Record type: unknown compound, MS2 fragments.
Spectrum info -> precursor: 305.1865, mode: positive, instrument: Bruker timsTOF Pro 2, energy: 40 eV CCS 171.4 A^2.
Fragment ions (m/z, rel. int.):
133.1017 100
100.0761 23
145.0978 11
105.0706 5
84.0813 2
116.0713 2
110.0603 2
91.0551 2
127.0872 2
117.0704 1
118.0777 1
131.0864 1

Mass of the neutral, [M+H]+ basis: 305.1865 - 1.0073 = 304.1792 Da
The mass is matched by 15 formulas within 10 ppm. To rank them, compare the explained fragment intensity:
C17H24N2O3 +1.7 ppm, 98%
C11H25N6O2P +5.1 ppm, 98%
C10H21FN8O2 +6.8 ppm, 97%
Tied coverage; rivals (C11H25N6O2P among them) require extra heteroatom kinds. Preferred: C17H24N2O3, +1.7 ppm, RDBE 7.
Interpreting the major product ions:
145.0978 C6H13N2O2+, loss of C11H12O
133.1017 C10H13+, loss of C7H12N2O3
105.0706 C8H9+, loss of C9H16N2O3
100.0761 C5H10NO+, loss of C12H15NO2
Q: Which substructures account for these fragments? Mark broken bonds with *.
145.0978 *N1CCCC(O)(C(N)=O)C1
133.1017 *Cc1c(C)cc(C)cc1C
100.0761 *N1CCCC(*)(O)C1
Taken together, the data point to Cc1cc(C)c(CC(=O)N2CCCC(O)(C(N)=O)C2)c(C)c1 (C17H24N2O3).
